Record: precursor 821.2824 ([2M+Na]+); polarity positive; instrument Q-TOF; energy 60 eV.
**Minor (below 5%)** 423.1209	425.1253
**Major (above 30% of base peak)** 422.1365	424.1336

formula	C20H22ClN5O2
